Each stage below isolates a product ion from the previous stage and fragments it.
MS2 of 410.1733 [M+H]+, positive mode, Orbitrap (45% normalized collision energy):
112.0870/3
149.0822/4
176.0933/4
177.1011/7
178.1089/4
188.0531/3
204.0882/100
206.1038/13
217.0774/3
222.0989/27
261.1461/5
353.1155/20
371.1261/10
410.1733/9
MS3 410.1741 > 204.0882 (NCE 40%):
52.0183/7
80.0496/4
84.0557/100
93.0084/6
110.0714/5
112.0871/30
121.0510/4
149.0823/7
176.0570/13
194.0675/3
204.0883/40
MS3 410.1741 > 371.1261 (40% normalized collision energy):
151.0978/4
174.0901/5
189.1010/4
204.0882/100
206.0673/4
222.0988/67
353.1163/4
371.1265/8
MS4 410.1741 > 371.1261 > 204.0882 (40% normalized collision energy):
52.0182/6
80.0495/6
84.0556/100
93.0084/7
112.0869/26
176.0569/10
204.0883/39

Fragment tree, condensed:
C20H21FN7O2+ -(FH6N)-> C20H15N6O2+
Write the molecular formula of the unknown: C20H20FN7O2
Deduced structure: CCN1Cc2c(ccc(F)c2C#N)OC(C)CNC(=O)c2c(N)nn3ccc1nc23
Name: elzovantinib
